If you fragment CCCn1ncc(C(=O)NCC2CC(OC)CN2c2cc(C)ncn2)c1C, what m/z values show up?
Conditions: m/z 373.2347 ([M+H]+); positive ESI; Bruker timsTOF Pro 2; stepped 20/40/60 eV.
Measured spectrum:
data <- data.frame(mass_to_charge = c(109.0406, 134.0726, 151.0875, 174.1038, 206.1300, 249.1358, 373.2353),
  h = c(42, 3, 70, 5, 5, 4, 100))
CCS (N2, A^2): 197.8
